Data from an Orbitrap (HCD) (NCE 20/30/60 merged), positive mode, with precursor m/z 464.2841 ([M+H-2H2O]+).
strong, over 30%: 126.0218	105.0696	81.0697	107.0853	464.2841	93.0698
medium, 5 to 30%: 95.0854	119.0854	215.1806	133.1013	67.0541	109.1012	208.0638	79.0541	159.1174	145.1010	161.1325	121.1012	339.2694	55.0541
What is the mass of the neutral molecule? 499.2968. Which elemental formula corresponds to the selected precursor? C26H42NO4S+. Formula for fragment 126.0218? C2H8NO3S+. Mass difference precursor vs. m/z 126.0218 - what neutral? C24H34O. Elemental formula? C26H45NO6S. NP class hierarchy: Terpenoids > Steroids > Cholane steroids. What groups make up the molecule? amide; alcohol; sulfonic acid; steroid-type tetracycle. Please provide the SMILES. CC(CCC(=O)NCCS(=O)(=O)O)C1CCC2C3CCC4CC(O)CCC4(C)C3CC(O)C12C. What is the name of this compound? Taurodeoxycholic acid.
